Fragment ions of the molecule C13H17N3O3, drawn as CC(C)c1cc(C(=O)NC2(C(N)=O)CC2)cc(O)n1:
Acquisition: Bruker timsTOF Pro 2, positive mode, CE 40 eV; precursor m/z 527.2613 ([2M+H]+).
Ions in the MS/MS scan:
MINOR:
137.0852 [C8H11NO+] / 164.0712 [C9H10NO2+]
MODERATE:
177.0667 [C9H9N2O2+]
MAJOR:
219.1139 [C12H15N2O2+] / 247.1085 [C13H15N2O3+] / 264.1362 [C13H18N3O3+]
